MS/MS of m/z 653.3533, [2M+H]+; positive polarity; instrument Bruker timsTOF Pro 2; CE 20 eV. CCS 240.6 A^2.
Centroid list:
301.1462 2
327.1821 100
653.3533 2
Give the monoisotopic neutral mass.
326.1743
Which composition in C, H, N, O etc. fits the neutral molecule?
C18H22N4O2
Annotated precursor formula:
C36H45N8O4+
